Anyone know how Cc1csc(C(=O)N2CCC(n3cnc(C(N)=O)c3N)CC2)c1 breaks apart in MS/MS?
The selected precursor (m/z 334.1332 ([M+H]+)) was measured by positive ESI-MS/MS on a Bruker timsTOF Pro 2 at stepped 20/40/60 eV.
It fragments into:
97.0109:4.4 C5H5S+|110.0351:2.5 C4H4N3O+|125.0059:100.0 C6H5OS+|127.0025:5.4|208.0794:13.4 C11H14NOS+|317.1073:52.0 C15H17N4O2S+|319.1057:3.9|334.1337:3.5 C15H20N5O2S+
Collision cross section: 184.7
